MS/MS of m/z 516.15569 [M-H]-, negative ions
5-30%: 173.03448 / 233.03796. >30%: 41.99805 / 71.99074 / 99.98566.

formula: C23H27N5O7S
diagnostic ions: 41.99805 = cyanate
rdbe: 13
class: Carboxylic acids and derivatives / Amino acids, peptides, and analogues
smiles: CCN1CCN(C(=O)NC(C(=O)NC2C(=O)N3C2SC(C)(C)C3C(=O)O)c2ccccc2)C(=O)C1=O
name: piperacillin
instrument: Orbitrap ID-X
collision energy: NCE 60
